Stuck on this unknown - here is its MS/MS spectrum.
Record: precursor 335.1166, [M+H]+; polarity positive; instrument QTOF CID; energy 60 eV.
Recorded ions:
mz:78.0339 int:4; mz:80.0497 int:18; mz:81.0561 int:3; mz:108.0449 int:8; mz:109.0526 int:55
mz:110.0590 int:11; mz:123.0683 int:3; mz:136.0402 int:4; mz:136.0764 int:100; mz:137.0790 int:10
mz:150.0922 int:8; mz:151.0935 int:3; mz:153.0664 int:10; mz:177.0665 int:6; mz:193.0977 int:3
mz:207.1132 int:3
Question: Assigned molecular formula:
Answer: C17H19ClN2O3
Question: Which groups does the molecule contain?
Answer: amide, benzene ring, pyridine, aryl chloride
Question: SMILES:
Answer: CCC(CNC(=O)c1ccn(C)c(=O)c1)Oc1ccccc1Cl
